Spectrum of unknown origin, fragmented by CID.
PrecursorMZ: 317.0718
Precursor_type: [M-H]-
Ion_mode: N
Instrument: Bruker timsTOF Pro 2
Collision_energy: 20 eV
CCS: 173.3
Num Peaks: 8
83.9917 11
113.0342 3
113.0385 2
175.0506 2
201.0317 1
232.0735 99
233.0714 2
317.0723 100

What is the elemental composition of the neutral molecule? C14H14N4O3S
Can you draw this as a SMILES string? CNC(=O)CNC(=O)c1cccc(NC(=O)c2cscn2)c1
